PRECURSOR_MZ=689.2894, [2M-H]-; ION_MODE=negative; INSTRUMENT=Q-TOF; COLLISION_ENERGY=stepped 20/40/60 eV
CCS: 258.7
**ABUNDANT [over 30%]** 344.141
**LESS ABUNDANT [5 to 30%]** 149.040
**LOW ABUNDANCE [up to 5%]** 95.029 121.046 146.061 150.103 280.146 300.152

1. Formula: C18H20FN3O3
2. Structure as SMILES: OC(=O)c1cnn(C2CCN(C(=O)CCc3ccccc3F)CC2)c1
